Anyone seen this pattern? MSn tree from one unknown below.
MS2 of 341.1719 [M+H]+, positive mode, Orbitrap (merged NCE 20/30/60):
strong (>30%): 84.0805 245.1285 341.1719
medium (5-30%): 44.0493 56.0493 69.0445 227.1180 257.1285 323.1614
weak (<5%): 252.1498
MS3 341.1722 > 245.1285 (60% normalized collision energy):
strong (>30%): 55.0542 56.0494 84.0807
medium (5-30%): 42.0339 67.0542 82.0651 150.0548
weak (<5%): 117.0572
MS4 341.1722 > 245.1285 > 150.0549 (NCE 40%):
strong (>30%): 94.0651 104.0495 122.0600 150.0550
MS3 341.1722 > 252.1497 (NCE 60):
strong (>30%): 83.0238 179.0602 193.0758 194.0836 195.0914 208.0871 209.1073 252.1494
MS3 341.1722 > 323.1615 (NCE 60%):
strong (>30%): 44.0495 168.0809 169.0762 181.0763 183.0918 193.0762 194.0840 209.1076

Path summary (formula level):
C17H21N6O2+ -(C3H4N4)-> C14H17N2O2+
C17H21N6O2+ -(H2O)-> C17H19N6O+
Q: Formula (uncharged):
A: C17H20N6O2
Q: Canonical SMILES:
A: Cn1nnc(CN2CCC(c3c[nH]c4ccc(C(=O)O)cc34)CC2)n1
